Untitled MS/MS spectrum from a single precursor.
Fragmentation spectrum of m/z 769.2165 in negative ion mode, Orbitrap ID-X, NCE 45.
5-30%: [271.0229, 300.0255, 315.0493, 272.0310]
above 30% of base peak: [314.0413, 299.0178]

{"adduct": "[M-H]-", "neutral_mass": "770.2269", "fragments": "314.0413 C16H10O7-; 299.0178 C15H7O7-; 271.0229 C14H7O6-", "formula": "C34H42O20", "class": "Phenylpropanoids and polyketides > Flavonoids > Flavonoid glycosides", "groups": "phenol, alcohol, methoxy, glycoside, benzene ring", "smiles": "COc1c(O)cc2oc(-c3ccc(O)cc3)c(OC3OC(COC4OC(C)C(O)C(O)C4O)C(O)C(O)C3OC3OC(C)C(O)C(O)C3O)c(=O)c2c1O"}
